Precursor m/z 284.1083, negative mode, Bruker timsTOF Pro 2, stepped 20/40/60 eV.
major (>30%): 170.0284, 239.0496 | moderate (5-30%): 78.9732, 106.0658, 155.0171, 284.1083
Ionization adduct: [M-H]-. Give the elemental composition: C12H19N3O3S. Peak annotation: 239.0496 C10H11N2O3S-; 170.0284 C7H8NO2S-; 155.0171 C7H7O2S-; 78.9732 HNO2S-. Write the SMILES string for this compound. Cc1ccccc1S(=O)(=O)NCCNC(=O)N(C)C.
